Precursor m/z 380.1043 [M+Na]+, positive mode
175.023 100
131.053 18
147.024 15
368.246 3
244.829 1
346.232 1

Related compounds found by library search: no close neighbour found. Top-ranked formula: C18H19N3O3S. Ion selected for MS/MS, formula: C18H19N3NaO3S+. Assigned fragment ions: 175.023 C10H7OS+. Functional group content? amide; methoxy; benzene ring; pyrrolidine; thiophene. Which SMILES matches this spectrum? COC1CC(c2nnc(C)o2)N(C(=O)c2sc3ccccc3c2C)C1. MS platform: Bruker timsTOF Pro 2. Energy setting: 60 eV. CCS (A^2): 194.1.
